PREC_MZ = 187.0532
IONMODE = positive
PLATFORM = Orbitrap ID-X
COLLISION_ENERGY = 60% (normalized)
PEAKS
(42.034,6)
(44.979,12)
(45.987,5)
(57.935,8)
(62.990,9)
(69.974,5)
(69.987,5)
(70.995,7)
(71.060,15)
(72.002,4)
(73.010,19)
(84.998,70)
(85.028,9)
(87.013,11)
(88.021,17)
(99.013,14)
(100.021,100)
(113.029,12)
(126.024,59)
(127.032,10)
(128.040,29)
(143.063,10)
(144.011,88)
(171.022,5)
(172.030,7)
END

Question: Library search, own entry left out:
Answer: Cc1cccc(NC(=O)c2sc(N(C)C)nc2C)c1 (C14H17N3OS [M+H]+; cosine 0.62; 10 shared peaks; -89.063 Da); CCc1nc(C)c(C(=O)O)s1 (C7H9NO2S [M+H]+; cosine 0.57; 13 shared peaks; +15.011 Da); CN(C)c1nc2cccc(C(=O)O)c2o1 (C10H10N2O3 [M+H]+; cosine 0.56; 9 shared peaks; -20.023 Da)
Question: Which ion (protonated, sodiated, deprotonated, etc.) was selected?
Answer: [M+H]+
Question: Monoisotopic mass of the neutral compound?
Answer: 186.0463
Question: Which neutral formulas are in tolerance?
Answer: C6H12ClFO3 (+0.1 ppm), C7H10N2O2S (-2.0 ppm), C4H8F2N2O4 (+3.8 ppm); 6 CHNOPSFCl formulas within 5 ppm
Question: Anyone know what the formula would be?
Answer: C7H10N2O2S
Question: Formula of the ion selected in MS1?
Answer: C7H11N2O2S+
Question: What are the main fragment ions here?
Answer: 144.011 C5H6NO2S+, 128.040 C5H8N2S+, 126.024 C5H6N2S+, 100.021 C4H6NS+, 84.998 C3H3NS+
Question: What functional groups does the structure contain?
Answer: carboxylic acid; thiazole
Question: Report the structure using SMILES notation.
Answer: Cc1nc(N(C)C)sc1C(=O)O
